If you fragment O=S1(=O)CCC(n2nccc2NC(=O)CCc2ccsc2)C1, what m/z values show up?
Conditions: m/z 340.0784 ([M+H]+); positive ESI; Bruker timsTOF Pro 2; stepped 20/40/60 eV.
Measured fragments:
84.0569 (29), 94.0410 (2), 97.0118 (48), 111.0274 (25), 119.0171 (23), 139.0221 (7), 202.0653 (75), 204.0600 (14), 222.0705 (7), 340.0790 (100)
Collision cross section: 171.6
